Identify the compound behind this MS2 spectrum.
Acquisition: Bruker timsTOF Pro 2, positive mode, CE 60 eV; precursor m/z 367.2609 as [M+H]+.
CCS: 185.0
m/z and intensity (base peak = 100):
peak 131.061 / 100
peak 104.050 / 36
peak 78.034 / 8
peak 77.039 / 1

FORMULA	C21H30N6
SMILES	CCN1CCCC(CN(C)Cc2cnn3ccccc23)C1c1cnn(C)c1
